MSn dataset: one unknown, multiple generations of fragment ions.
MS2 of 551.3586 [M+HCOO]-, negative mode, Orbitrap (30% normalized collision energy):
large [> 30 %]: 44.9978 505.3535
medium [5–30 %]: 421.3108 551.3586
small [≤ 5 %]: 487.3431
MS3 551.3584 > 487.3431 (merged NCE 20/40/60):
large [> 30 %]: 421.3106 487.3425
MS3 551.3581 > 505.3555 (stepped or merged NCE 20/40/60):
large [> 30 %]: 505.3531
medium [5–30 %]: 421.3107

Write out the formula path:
C31H51O8- -(CH4O3)-> C30H47O5-
C31H51O8- -(CH2O2)-> C30H49O6-
Neutral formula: C30H50O6. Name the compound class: Prenol lipids. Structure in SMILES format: C1(C)(C)CC2C3=CCC4C5(C)CCC(O)C(C)(CO)C5CCC4(C)C3(C)CC(O)C2(CO)C(O)C1O.
